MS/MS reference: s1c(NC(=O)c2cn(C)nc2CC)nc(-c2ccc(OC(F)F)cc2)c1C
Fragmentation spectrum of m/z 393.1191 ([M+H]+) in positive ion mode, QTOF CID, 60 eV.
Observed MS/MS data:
30-100%: 137.0717 | 5-30%: 82.0288, 92.0496 [C6H6N+], 109.0765 [C6H9N2+], 122.0479 [C6H6N2O+] | 0-5%: 68.0496, 82.0654, 83.0607 [C4H7N2+], 94.0529 [C5H6N2+], 96.0447
Ion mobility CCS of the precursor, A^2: 197.6
